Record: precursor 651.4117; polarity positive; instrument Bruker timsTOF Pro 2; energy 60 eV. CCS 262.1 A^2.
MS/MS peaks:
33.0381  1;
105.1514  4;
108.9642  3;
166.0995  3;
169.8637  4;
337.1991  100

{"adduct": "[2M+Na]+", "formula": "C18H26N4O", "fragments": "337.1991 C18H26N4NaO+", "smiles": "C1CC(C)(C)CN1CC(=O)NCc1nc2cc(C)ccc2n1C"}
